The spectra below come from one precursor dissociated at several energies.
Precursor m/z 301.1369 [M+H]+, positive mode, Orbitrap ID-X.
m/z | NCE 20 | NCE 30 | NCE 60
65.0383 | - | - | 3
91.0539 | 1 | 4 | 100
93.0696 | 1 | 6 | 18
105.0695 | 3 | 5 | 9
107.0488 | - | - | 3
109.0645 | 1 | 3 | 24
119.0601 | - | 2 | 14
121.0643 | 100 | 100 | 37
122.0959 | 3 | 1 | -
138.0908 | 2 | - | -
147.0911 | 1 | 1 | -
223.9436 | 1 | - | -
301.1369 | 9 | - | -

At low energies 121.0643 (C8H9O+) dominates the spectrum; 91.0539 (C7H7+) does so at high energies.
1. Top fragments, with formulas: 121.0643 C8H9O+, 109.0645 C7H9O+, 93.0696 C7H9+, 91.0539 C7H7+
2. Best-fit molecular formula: C17H20N2OS
3. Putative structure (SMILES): COc1ccccc1CNC(=S)NCCc1ccccc1
